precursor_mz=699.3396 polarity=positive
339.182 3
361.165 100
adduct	[2M+Na]+
neutral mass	338.1743
formula	C19H22N4O2
instrument	Bruker timsTOF Pro 2
collision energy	20/40/60 eV combined
ccs	257.7
